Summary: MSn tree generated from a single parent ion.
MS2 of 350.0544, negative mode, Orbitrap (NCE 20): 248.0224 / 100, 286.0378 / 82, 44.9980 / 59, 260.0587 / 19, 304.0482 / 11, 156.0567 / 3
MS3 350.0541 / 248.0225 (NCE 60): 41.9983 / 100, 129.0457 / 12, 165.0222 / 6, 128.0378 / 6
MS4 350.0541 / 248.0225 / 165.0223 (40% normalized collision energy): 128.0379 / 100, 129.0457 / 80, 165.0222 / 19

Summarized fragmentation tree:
C15H13ClN3O5-, minus C4H6O3 gives C11H7ClN3O2-, minus C3HNO2 gives C8H6ClN2-
{"adduct": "[M+HCOO]-", "formula": "C14H12ClN3O3", "smiles": "Cc1c(N2C(=O)C3C(O)CCN3C2=O)ccc(C#N)c1Cl"}
